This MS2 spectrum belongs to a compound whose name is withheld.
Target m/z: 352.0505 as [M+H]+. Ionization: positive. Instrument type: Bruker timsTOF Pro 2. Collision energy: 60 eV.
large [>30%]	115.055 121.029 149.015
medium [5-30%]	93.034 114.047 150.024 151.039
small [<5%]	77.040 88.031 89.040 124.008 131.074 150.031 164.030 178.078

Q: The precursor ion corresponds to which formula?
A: C17H16Cl2NO3+
Q: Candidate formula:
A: C17H15Cl2NO3
Q: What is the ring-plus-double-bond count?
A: 10
Q: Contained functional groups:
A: amide; benzene ring; furan; aryl chloride
Q: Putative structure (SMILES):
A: O=C(NC1(c2c(Cl)cccc2Cl)CC1)c1occ2c1CCOC2
